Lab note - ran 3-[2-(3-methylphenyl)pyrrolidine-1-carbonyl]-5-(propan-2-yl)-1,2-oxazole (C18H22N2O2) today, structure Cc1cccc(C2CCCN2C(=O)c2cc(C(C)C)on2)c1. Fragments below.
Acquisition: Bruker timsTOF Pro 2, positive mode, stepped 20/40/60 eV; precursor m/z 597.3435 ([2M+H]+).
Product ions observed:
68.0133 ... 5 <C3H2NO+>; 105.0685 ... 6 <C8H9+>; 139.0540 ... 10; 145.0957 ... 8; 145.1012 ... 39 <C11H13+>; 155.0805 ... 7 <C7H11N2O2+>; 167.0828 ... 11 <C8H11N2O2+>; 167.0871 ... 5; 299.1737 ... 100 <C18H23N2O2+>
